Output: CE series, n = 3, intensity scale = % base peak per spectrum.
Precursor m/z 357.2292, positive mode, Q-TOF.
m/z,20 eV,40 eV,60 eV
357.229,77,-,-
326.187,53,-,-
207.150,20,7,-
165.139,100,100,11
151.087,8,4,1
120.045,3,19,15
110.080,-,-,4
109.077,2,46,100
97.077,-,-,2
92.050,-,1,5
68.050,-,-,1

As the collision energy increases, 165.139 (C10H17N2+) gives way to 109.077 (C6H9N2+) as the dominant ion.
Adduct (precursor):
[M+H]+
Propose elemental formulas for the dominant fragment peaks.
326.187 C19H24N3O2+; 207.150 C12H19N2O+; 165.139 C10H17N2+; 120.045 C7H6NO+; 109.077 C6H9N2+
Best-fit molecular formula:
C20H28N4O2
Identify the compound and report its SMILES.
CNC(=O)c1ccccc1NC(=O)CCc1c(C)nn(CC(C)C)c1C
